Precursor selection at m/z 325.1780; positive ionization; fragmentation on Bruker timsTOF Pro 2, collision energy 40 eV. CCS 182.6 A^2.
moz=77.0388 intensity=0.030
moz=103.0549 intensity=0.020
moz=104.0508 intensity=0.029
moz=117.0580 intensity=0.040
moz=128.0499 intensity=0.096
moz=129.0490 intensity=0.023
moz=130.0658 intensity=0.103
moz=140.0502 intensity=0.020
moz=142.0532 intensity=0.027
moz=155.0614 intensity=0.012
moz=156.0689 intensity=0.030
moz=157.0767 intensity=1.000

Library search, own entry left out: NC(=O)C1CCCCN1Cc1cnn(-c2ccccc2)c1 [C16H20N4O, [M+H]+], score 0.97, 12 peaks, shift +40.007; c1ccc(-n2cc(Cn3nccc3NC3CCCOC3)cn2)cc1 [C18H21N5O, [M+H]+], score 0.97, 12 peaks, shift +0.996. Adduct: [M+H]+. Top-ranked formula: C17H20N6O. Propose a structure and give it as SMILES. COC1CN(Cc2cnn(-c3ccccc3)c2)CC1c1c[nH]nn1.
